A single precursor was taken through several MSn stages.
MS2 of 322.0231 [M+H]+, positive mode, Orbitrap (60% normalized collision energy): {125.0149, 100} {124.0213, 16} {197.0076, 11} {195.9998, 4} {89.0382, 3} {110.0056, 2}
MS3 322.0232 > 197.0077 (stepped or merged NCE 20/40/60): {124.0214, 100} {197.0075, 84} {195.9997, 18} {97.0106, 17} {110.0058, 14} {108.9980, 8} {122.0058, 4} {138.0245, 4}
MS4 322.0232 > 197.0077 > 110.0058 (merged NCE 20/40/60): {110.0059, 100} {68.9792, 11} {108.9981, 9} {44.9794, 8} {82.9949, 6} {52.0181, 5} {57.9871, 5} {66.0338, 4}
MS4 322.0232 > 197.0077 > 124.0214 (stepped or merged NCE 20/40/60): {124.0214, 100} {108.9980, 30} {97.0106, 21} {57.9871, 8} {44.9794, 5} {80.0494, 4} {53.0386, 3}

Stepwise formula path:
C14H13ClN3S2+ -(C7H6Cl)-> C7H7N3S2+
Formula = C14H12ClN3S2
Smiles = Cn1c(SCc2ccccc2Cl)nnc1-c1cccs1
